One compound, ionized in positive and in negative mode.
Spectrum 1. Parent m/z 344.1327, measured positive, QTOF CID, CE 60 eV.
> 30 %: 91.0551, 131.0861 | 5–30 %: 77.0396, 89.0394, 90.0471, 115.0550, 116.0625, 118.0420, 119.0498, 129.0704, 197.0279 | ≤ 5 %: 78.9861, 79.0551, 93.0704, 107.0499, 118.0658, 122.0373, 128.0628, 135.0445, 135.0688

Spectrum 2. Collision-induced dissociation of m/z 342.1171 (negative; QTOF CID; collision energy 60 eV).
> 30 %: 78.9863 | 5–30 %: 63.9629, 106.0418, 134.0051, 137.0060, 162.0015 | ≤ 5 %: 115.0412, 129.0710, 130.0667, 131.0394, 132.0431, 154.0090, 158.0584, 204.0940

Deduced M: 343.1254 from 344.1327 as [M+H]+; 343.1244 from 342.1171 as [M-H]-.
Formula: C19H21NO3S
Fragments: from the [M-H]- precursor, 154.0090 C7H6O2S-, 137.0060 C7H5OS-, 129.0710 C10H9-, 78.9863 CH3O2S-, 63.9629 O2S-
Smiles: Cc1ccc(C(=O)NC2(C)Cc3ccccc3C2)cc1S(C)(=O)=O
